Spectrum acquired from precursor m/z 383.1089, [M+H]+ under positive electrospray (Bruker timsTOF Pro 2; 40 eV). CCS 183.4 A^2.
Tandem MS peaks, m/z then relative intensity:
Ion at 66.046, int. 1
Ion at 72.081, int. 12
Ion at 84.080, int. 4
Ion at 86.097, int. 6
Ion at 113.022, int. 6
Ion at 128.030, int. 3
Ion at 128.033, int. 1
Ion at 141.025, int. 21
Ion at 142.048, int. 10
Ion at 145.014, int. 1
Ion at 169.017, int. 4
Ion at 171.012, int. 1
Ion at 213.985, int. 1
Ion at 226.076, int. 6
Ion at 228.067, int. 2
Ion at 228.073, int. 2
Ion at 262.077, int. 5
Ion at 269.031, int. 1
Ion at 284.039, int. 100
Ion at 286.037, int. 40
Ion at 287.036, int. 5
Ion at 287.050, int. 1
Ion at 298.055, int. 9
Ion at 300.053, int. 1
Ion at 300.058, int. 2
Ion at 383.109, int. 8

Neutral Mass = 382.1008
Precursor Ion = C17H18ClF2N4O2+
Fragments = 298.055 C13H11ClF2N3O+, 86.097 C5H12N+, 84.080 C5H10N+, 72.081 C4H10N+
Formula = C17H17ClF2N4O2
Smiles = c1(F)cc(F)ccc1-n1ncc(N2CCCN(CC)C(=O)C2)c(Cl)c1=O
